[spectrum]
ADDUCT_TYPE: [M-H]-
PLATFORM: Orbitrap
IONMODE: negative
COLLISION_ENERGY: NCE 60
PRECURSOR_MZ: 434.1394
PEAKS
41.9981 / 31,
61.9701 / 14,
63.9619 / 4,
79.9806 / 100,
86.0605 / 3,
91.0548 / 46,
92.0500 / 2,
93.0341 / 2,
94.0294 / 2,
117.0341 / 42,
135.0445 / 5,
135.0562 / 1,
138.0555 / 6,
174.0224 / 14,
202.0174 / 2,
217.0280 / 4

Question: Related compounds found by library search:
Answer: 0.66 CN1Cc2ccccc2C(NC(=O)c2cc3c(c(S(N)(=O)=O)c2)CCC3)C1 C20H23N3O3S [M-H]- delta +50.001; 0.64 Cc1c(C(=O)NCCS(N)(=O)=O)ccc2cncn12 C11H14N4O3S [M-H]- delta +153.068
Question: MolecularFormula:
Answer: C20H25N3O6S
Question: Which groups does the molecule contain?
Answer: amide, sulfonamide, benzene ring, morpholine, furan
Question: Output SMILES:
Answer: Cc1oc(C)c(S(N)(=O)=O)c1C(=O)NCC(C(=O)N1CCOCC1)c1ccccc1
